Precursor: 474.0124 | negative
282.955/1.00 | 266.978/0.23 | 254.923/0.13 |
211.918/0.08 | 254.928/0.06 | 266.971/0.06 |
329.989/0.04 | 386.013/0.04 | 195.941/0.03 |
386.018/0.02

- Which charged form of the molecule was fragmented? [M-H]-
- Determine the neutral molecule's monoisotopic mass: 475.0201
- Deduce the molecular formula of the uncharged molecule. C20H18BrN3O4S
- Annotated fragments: 282.955 C10H8BrN2OS-; 254.923 C8H4BrN2OS-
- How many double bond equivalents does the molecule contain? 13
- Predicted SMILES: CCn1c(SC(C)C(=O)Nc2ccc3c(c2)OCO3)nc2ccc(Br)cc2c1=O
- Instrument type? Bruker timsTOF Pro 2
- Which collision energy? 40 eV
- CCS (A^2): 211.0
